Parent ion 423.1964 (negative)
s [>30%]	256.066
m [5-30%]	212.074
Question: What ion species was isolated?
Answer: [M-H]-
Question: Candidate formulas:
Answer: C20H30FN4O3P (-0.7 ppm), C21H32N2O5S (+1.1 ppm), C16H30F2N6O3S (-7.4 ppm), C20H31F3O6 (-8.5 ppm); 121 CHNOPSFCl formulas within 10 ppm
Question: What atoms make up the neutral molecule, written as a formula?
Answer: C21H32N2O5S
Question: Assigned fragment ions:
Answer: 256.066 C11H14NO4S-, 212.074 C10H14NO2S-
Question: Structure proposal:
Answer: CCN(CC)S(=O)(=O)c1ccc(C(=O)OCC(=O)NC2CCCC(C)C2C)cc1
Question: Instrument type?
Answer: Bruker timsTOF Pro 2
Question: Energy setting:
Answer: 20 eV
Question: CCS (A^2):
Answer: 203.0
